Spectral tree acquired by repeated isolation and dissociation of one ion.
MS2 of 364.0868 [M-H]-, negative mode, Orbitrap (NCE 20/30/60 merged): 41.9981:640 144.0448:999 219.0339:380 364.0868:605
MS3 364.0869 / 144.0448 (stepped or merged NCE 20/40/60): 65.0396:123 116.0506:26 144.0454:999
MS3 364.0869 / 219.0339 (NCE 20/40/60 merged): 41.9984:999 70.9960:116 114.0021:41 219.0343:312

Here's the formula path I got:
C18H14N5O2S-, minus C9H8N4OS gives C9H6NO-
C18H14N5O2S-, minus C9H7NO gives C9H7N4OS-
- Formula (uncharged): C18H15N5O2S
- Please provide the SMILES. O=C(Cc1csc(-c2ncccn2)n1)NCc1ccc2c(c1)CC(=O)N2
